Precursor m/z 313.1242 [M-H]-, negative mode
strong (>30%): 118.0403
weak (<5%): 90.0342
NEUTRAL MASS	314.1314
FORMULA	C15H18N6S
PRECURSOR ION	C15H17N6S-
SMILES	C1CCCCC1n1c(Cn2nnc3ccccc32)n[nH]c1=S
INSTRUMENT	Orbitrap ID-X
COLLISION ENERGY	60% (normalized)
